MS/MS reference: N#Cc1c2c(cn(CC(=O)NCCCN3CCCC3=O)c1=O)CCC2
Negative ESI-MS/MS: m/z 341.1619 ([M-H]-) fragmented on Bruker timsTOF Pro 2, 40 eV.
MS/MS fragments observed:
- 146.061=4
- 157.040=100
- 158.048=52
- 171.056=34
- 173.072=6
- 199.051=3
- 323.153=2
- 341.163=11
